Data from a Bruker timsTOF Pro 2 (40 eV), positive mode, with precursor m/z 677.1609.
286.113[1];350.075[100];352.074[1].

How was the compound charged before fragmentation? [2M+Na]+
So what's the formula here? C14H15F2N3O2S
